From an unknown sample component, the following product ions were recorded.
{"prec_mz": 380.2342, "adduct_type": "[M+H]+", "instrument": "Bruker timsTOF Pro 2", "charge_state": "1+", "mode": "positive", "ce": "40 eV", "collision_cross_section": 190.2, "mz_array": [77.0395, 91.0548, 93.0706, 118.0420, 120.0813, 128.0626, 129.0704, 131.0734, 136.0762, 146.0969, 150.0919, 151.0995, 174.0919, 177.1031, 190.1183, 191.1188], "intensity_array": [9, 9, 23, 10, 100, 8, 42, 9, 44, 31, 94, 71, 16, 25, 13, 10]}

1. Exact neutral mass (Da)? 379.2260
2. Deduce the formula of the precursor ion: C23H30N3O2+
3. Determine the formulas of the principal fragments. 151.0995 C9H13NO+; 150.0919 C9H12NO+; 120.0813 C8H10N+
4. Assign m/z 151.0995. C9H13NO+
5. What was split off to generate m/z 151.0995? C14H17N2O
6. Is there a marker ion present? 91.0548 = benzyl/tropylium, 77.0395 = phenyl
7. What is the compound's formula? C23H29N3O2
8. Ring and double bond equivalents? 11
9. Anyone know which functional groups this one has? amide, methoxy, tertiary amine, benzene ring, pyridine
10. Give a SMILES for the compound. COc1c(C)cnc(CN(Cc2ccc(C(=O)NC3CC3)cc2)C2CC2)c1C
